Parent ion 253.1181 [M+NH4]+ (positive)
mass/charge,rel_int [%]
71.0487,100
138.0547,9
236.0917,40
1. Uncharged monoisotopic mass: 235.0845
2. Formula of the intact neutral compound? C12H13NO4
3. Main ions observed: 236.0917 C12H14NO4+; 138.0547 C7H8NO2+; 71.0487 C4H7O+
4. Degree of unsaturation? 7
5. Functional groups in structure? carboxylic acid, amide, benzene ring
6. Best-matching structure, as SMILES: O=C(O)c1cccc(NC(=O)C2CCCO2)c1
7. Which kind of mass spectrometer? Orbitrap ID-X
8. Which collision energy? 20% (normalized)
